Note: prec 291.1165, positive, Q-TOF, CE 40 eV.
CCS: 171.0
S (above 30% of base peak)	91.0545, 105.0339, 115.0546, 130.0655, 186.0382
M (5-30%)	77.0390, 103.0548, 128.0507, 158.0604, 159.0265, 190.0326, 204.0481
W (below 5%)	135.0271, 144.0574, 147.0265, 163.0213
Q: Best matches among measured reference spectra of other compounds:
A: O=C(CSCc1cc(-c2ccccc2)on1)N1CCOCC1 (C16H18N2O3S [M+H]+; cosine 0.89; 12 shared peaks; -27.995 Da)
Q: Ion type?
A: [M+H]+
Q: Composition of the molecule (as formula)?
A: C15H18N2O2S
Q: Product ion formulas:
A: 204.0481 C11H10NOS+, 186.0382 C11H8NS+, 130.0655 C9H8N+
Q: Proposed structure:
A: CCCNC(=O)CSCc1cc(-c2ccccc2)on1
